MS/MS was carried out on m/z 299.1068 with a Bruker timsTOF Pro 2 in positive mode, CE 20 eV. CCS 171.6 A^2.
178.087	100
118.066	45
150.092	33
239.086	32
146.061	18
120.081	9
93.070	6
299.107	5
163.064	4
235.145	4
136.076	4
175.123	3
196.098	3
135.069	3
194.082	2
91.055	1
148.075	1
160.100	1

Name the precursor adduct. [M+H]+. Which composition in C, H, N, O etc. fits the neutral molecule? C13H18N2O4S. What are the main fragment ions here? 239.086 C11H15N2O2S+, 178.087 C10H12NO2+, 163.064 C9H9NO2+, 150.092 C9H12NO+, 146.061 C9H8NO+, 120.081 C8H10N+, 118.066 C8H8N+, 93.070 C7H9+. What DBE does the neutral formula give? 6. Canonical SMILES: COC(=O)CNc1cccc(S(=O)(=O)NC2CC2)c1C. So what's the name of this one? methyl 2-{[3-(cyclopropylsulfamoyl)-2-methylphenyl]amino}acetate.
